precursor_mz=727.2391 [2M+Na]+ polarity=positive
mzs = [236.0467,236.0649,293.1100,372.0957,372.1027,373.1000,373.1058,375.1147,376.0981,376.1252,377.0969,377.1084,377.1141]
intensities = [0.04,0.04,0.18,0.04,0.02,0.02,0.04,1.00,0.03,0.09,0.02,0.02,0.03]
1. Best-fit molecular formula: C20H20N2O2S
2. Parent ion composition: C40H40N4NaO4S2+
3. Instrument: Bruker timsTOF Pro 2
4. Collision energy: 60 eV
5. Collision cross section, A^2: 260.3
